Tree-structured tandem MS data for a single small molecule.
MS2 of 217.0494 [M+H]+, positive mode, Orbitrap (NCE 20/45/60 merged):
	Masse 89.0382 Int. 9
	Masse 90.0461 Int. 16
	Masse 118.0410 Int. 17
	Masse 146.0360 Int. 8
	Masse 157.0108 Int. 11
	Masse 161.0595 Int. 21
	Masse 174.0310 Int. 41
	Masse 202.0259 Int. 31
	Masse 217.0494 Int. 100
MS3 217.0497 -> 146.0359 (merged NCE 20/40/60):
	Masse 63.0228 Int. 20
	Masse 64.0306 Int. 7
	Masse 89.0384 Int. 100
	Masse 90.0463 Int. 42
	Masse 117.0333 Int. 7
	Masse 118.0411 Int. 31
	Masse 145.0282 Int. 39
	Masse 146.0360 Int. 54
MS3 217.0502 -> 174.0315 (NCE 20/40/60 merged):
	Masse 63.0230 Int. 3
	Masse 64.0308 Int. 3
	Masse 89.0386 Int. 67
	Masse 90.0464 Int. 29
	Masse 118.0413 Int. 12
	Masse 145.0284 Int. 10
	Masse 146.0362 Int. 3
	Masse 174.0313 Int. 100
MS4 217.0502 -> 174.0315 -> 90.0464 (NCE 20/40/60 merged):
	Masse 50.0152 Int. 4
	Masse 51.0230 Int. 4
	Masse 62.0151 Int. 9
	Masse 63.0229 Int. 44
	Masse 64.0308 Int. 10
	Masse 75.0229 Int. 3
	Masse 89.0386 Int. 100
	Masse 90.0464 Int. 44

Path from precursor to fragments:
C12H9O4+ -(C2H3O)-> C10H6O3+
FORMULA	C12H8O4
SMILES	COc1c2occc2cc2ccc(=O)oc12
NAME	methoxsalen
REPORTED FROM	Ruta graveolens, Pastinaca sativa and 71 more
